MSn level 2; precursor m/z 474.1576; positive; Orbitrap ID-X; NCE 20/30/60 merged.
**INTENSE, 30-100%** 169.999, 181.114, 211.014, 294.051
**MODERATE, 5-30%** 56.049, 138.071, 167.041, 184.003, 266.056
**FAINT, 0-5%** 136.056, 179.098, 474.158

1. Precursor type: [M+H]+
2. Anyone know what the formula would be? C23H22F3N5OS
3. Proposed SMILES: CCc1nc2sc(C(c3ccc(F)c(F)c3)N3CCN(c4ccc(F)cc4)CC3)c(O)n2n1
